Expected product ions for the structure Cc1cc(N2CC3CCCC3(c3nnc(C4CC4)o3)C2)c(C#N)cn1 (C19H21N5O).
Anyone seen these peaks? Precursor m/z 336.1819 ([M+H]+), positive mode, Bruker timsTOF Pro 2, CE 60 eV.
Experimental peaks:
77.039;11 C6H5+
91.055;14 C7H7+
92.051;7 C6H6N+
105.045;6 C6H5N2+
106.053;7 C6H6N2+
118.053;37 C7H6N2+
119.060;24 C7H7N2+
133.064;18
134.072;78 C7H8N3+
146.072;100 C8H8N3+
160.051;11
172.088;8 C10H10N3+
184.088;7 C11H10N3+
226.134;6 C14H16N3+
253.145;6 C15H17N4+
Ion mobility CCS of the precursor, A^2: 189.3
